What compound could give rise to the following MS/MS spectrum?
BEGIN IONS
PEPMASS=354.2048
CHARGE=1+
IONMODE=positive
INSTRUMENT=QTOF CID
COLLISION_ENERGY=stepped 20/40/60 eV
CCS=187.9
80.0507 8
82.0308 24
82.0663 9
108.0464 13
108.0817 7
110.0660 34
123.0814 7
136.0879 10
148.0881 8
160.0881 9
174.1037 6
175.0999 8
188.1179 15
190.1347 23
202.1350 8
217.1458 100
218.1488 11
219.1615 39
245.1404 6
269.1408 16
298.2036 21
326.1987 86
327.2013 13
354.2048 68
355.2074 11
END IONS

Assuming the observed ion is [M+H]+, M is 354.2048 - 1.0073 = 353.1975 Da.
35 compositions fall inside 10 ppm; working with C18H23N7O (+3.2 ppm; RDBE 11).
So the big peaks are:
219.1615 C12H19N4+, loss of C6H5N3O
217.1458 C12H17N4+, loss of C6H7N3O
202.1350 C12H16N3+, loss of C6H8N4O
190.1347 C11H16N3+, loss of C7H8N4O
188.1179 C11H14N3+, loss of C7H10N4O
160.0881 C9H10N3+, loss of C9H14N4O
136.0879 C7H10N3+, loss of C11H14N4O
108.0464 C6H6NO+, loss of C12H18N6
82.0663 C5H8N+, loss of C13H16N6O
Parts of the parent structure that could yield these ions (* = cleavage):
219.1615 *N1CC(c2nc(C3CC3)n[nH]2)C(C2CC2)C1
217.1458 *N1CC(c2nc(C3CC3)n[nH]2)C(C2CC2)C1
202.1350 *CC(c1nc(C2CC2)n[nH]1)C(C*)C1CC1
136.0879 *CC(*)c1nc(C2CC2)n[nH]1
Match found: C18H23N7O / O=C(c1cn(C2CC2)nn1)N1CC(c2nc(C3CC3)n[nH]2)C(C2CC2)C1
